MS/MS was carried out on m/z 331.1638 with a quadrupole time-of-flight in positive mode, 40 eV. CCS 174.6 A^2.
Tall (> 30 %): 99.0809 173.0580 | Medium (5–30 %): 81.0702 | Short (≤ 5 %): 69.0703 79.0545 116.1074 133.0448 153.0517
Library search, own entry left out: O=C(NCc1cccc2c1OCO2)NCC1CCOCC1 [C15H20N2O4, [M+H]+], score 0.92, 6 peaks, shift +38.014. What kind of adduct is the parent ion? [M+H]+. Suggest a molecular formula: C16H21F3N2O2. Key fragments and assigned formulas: 173.0580 C9H8F3+; 133.0448 C9H6F+; 116.1074 C6H14NO+; 99.0809 C6H11O+; 81.0702 C6H9+. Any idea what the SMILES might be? Cc1cc(C(F)(F)F)ccc1CNC(=O)NCC1CCOCC1. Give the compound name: 3-{[2-methyl-4-(trifluoromethyl)phenyl]methyl}-1-[(oxan-4-yl)methyl]urea.
